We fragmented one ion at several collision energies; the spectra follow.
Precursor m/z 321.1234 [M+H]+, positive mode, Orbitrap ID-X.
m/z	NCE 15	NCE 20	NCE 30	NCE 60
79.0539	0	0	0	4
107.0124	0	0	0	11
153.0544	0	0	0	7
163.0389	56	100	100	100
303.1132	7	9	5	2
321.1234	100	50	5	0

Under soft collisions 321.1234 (C19H17N2O3+) leads; under hard collisions 163.0389 (C9H7O3+) leads.
1. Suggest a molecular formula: C19H16N2O3
2. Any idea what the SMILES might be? Cc1ccc2cccc(NC(=O)c3ccc4c(c3)OCCO4)c2n1
